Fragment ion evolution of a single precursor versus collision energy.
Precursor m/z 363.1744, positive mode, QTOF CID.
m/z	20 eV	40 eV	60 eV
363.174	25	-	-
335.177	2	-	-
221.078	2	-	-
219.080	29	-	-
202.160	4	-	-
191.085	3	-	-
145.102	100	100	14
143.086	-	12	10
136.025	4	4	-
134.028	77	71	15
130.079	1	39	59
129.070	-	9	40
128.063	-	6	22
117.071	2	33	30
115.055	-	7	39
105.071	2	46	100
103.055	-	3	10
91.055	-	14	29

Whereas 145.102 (C11H13+) is the most intense fragment under gentle conditions, 105.071 (C8H9+) prevails under harsh ones.
adduct	[M+H]+
formula	C19H26N2O3S
smiles	Cc1ccccc1C1CC(N(C(=O)CN2CCCS2(=O)=O)C2CC2)C1
